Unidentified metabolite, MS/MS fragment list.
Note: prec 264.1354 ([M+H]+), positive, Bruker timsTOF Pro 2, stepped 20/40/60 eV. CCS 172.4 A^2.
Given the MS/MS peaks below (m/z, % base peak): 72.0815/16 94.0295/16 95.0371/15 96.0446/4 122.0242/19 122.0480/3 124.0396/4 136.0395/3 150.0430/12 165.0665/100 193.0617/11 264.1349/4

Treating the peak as [M+H]+ leaves a neutral of 264.1354 - 1.0073 = 263.1281 Da.
Candidate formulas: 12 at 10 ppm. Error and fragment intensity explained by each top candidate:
C10H18FN3O4 0.0 ppm, 10%
C11H22NO4P -2.0 ppm, 10%
C13H17N3O3 +4.3 ppm, 92%
C7H18N7O2P +8.2 ppm, 70%
C8H15F2N7O -9.5 ppm, 19%
Highest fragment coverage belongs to C13H17N3O3, which deviates by +4.3 ppm and has RDBE 7.
Which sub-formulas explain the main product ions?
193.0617 C9H9N2O3+, loss of pyrrolidine (C4H9N)
165.0665 C8H9N2O2+, loss of C5H9NO
150.0430 C7H6N2O2+, loss of C6H12NO
124.0396 C6H6NO2+, loss of C7H12N2O
122.0242 C6H4NO2+, loss of C7H14N2O
96.0446 C5H6NO+, loss of C8H12N2O2
95.0371 C5H5NO+, loss of C8H13N2O2
94.0295 C5H4NO+, loss of C8H14N2O2
72.0815 C4H10N+, loss of C9H8N2O3
Likely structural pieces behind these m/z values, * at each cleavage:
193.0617 *C(=O)C(C)NC(=O)c1cncc(O)c1
165.0665 *C(C)NC(=O)c1cncc(O)c1
150.0430 *C(*)NC(=O)c1cncc(O)c1
124.0396 *C(=O)c1cncc(O)c1
Everything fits CC(NC(=O)c1cncc(O)c1)C(=O)N1CCCC1, a C13H17N3O3 molecule.
Stereochemistry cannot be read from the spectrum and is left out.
